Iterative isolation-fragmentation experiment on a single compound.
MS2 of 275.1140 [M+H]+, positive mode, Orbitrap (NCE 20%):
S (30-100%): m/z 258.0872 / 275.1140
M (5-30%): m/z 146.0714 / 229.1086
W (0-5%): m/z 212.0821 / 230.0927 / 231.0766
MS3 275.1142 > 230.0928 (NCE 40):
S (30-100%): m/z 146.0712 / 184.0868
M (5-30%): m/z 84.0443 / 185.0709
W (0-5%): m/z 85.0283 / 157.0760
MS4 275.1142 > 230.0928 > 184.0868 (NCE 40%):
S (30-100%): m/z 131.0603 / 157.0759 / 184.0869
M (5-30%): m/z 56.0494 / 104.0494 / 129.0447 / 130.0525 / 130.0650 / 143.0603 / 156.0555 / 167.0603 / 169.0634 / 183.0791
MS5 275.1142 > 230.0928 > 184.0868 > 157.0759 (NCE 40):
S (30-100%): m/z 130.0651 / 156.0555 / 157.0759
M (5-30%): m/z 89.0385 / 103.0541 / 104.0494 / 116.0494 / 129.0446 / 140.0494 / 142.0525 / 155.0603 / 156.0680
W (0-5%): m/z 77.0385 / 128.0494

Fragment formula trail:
C13H15N4O3+ -(CH3NO)-> C12H12N3O2+ -(CH2O2)-> C11H10N3+ -(CHN)-> C10H9N2+
Question: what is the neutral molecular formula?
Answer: C13H14N4O3
Question: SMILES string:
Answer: NC(=O)CCC(Nc1ncnc2ccccc12)C(=O)O
